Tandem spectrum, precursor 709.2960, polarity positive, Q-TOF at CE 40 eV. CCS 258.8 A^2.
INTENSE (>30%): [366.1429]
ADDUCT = [2M+Na]+
NEUTRAL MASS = 343.1532
FORMULA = C18H21N3O4
FRAGMENTS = 366.1429 C18H21N3NaO4+
